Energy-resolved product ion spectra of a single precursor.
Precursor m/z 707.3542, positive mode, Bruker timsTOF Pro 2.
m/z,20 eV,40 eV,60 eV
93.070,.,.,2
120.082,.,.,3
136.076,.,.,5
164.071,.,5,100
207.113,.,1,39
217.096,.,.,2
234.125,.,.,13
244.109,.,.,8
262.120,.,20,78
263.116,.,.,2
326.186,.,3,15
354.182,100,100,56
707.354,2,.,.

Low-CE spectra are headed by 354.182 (C20H24N3O3+); high-CE spectra are headed by 164.071 (C9H10NO2+).
Ion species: [2M+H]+
Elemental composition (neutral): C20H23N3O3
Give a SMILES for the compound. Cc1ccccc1C1C(=O)NCCN1C(=O)c1cc(O)nc(C(C)C)c1
